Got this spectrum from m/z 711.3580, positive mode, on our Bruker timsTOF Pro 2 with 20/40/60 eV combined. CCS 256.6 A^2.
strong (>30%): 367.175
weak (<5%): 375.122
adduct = [2M+Na]+
formula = C18H24N4O3
fragments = 367.175 C18H24N4NaO3+
